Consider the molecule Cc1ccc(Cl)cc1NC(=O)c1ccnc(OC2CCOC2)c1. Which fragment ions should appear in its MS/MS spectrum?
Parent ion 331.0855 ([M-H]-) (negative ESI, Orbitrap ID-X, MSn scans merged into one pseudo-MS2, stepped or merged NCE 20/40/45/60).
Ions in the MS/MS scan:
41.0031[71]
66.0348[126]
93.0215[187]
94.0297[944]
166.0063[357]
243.0328[321]
261.0432[476]
331.0851[1000]
